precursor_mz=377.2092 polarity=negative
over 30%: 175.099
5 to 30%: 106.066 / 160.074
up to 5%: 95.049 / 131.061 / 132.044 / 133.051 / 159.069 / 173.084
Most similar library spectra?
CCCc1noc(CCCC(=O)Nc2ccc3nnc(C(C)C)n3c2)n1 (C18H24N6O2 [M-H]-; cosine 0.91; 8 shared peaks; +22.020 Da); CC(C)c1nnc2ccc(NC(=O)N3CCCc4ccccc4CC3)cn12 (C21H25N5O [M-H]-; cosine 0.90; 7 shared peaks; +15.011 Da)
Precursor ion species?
[M-H]-
Calculate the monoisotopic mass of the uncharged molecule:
378.2168
Possible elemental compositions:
C21H26N6O (-0.9 ppm), C10H29ClF2N10O (-4.7 ppm), C16H32FN4O3P (-8.3 ppm), C16H31F5N2S (+9.7 ppm); 47 CHNOPSFCl formulas within 10 ppm
Elemental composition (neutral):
C21H26N6O
Calculated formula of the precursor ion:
C21H25N6O-
Annotate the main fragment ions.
175.099 C9H11N4-, 173.084 C9H9N4-, 159.069 C8H7N4-, 132.044 C8H6NO-, 106.066 C7H8N-
Compute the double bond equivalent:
12
Proposed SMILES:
C1(C(=O)Nc2ccc3nnc(C(C)C)n3c2)CCCCN1Cc1ccncc1
MS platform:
Bruker timsTOF Pro 2
CE:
60 eV
Collision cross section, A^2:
202.9
